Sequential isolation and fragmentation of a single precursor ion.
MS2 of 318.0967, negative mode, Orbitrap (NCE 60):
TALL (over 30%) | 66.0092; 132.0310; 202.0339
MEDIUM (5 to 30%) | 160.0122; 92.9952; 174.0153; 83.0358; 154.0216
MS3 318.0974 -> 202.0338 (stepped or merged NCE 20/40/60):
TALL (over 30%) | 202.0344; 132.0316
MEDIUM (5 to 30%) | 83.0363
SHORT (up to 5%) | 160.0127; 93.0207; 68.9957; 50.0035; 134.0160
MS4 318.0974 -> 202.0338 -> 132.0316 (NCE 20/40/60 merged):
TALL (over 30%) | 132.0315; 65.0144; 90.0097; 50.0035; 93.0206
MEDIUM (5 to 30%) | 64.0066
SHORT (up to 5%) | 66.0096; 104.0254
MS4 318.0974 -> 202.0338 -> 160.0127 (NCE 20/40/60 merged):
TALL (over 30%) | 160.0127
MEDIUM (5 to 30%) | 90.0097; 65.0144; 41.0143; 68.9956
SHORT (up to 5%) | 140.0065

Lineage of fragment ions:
C15H11F3N5- -(C9H8)-> C6H3F3N5- -(CHF3)-> C5H2N5-
C15H11F3N5- -(C9H8)-> C6H3F3N5- -(CH2N2)-> C5HF3N3-
{"adduct": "[M-H]-", "formula": "C15H12F3N5", "name": "N-({bicyclo[4.2.0]octa-1,3,5-trien-7-yl}methyl)-5-(trifluoromethyl)-[1,2,4]triazolo[1,5-a]pyrimidin-7-amine", "smiles": "n1c(C(F)(F)F)cc(NCC2Cc3ccccc32)n2ncnc12"}
